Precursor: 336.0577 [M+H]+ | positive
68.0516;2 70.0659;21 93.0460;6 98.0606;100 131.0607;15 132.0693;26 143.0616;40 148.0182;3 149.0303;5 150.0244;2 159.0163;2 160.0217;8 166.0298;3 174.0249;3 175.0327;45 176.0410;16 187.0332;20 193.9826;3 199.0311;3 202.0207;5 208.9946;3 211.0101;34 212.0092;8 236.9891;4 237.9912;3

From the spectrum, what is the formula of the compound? C15H14ClN3O2S
Putative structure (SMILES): O=C(CN1CCCC1=O)Nc1cccnc1-c1ccc(Cl)s1
State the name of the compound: N-[2-(5-chlorothiophen-2-yl)pyridin-3-yl]-2-(2-oxopyrrolidin-1-yl)acetamide
Instrument: Bruker timsTOF Pro 2
Which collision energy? 60 eV
